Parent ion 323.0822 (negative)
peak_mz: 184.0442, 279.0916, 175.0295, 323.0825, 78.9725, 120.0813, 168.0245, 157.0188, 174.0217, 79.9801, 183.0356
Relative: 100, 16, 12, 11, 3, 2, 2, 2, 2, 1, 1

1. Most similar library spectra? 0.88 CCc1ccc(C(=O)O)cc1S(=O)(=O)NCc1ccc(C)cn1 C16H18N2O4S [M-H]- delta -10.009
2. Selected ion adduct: [M-H]-
3. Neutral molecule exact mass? 324.0892
4. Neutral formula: C13H16N4O4S
5. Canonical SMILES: O=S(=O)(NCc1cnn(C)n1)c1ccc(C)c(C(=O)O)c1C
6. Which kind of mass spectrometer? Bruker timsTOF Pro 2
7. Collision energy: 20/40/60 eV combined
8. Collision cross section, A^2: 175.9
